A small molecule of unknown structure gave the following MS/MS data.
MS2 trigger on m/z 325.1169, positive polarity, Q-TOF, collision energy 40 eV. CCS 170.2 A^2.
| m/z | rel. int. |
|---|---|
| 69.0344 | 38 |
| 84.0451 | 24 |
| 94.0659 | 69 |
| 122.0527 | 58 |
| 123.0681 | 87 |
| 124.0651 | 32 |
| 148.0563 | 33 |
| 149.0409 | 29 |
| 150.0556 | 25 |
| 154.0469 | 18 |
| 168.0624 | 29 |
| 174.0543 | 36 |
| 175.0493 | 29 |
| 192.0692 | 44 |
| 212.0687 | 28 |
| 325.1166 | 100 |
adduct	[M+H]+
neutral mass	324.1086
precursor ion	C16H16F3N2O2+
fragments	192.0692 C10H9FN2O+, 175.0493 C9H7N2O2+, 123.0681 C7H9NO+
formula	C16H15F3N2O2
rdbe	9
groups	amide; benzene ring; aryl fluoride
smiles	c1(C)nc(C2CC2)oc1C(=O)N(CC(F)F)c1ccc(F)cc1
name	2-cyclopropyl-N-(2,2-difluoroethyl)-N-(4-fluorophenyl)-4-methyl-1,3-oxazole-5-carboxamide
